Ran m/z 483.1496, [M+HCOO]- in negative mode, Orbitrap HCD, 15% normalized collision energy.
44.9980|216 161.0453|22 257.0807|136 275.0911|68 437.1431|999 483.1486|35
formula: C21H26O10
neutral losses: CH2O2 (formic acid from the adduct) to 437.1431
class: Organoheterocyclic compounds > Benzopyrans > 1-benzopyrans
np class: Polyketides / Chromanes
smiles: Cc1cc(=O)c2c(O)c3c(cc2o1)OC(C(C)(C)OC1OC(CO)C(O)C(O)C1O)C3
name: Monnieriside g
